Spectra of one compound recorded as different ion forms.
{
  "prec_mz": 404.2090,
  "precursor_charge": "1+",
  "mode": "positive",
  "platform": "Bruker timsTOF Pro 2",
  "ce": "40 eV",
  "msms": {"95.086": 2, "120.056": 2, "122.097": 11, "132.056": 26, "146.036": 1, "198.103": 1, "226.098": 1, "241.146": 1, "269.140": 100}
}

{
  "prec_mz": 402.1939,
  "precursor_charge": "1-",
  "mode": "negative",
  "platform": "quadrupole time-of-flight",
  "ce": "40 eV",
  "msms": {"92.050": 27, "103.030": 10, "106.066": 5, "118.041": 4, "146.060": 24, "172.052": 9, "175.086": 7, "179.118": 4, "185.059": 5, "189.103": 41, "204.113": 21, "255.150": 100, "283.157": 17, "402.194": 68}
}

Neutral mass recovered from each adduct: 403.2017 from 404.2090 as [M+H]+; 403.2012 from 402.1939 as [M-H]-.
{"formula": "C23H25N5O2", "fragments": "from the [M-H]- precursor, 255.150 C16H19N2O-; 204.113 C11H14N3O-; 189.103 C11H13N2O-; 146.060 C9H8NO-; 92.050 C6H6N-", "smiles": "O=C(CCN1CC2CCCC2(c2nc(-c3cccnc3)no2)C1)Nc1ccccc1"}
